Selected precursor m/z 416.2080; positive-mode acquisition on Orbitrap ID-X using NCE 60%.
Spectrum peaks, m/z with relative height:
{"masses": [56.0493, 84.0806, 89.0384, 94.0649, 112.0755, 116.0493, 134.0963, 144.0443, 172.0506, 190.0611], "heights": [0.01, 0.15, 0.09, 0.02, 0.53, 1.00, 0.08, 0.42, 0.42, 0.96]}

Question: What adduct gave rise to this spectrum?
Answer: [M+H]+
Question: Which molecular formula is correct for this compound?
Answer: C24H25N5O2
Question: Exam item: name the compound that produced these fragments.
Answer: 2-METHYL-1-{1-[5-(PYRIDIN-4-YL)-1H-PYRAZOLE-3-CARBONYL]PIPERIDINE-4-CARBONYL}-2,3-DIHYDRO-1H-INDOLE
Question: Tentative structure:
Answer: CC1Cc2ccccc2N1C(=O)C1CCN(C(=O)c2cc(-c3ccncc3)n[nH]2)CC1
